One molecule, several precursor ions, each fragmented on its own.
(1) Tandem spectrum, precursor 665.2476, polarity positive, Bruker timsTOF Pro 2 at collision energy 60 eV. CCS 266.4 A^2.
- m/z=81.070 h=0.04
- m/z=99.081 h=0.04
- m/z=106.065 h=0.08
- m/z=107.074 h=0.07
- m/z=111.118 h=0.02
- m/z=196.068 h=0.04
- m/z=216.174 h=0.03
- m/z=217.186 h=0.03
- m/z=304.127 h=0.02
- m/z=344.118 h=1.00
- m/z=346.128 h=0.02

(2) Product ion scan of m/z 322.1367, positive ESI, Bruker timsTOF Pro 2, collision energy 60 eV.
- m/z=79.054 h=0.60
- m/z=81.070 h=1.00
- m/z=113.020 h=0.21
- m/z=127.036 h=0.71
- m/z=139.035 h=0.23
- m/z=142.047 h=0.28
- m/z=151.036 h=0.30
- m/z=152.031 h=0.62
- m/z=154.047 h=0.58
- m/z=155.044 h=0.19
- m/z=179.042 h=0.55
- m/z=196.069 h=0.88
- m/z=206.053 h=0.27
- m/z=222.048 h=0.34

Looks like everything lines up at 321.1292 from 665.2476 as [2M+Na]+; 321.1294 from 322.1367 as [M+H]+ neutral.
Determine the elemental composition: C16H17F2N3O2. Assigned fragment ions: from the [2M+Na]+ precursor, 344.118 C16H17F2N3NaO2+, 196.068 C9H8F2N3+, 106.065 C7H8N+, 99.081 C6H11O+, 81.070 C6H9+. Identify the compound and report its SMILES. CC1(C)CCC(C(=O)Nc2cc(-c3cccc(F)c3F)n[nH]2)O1.
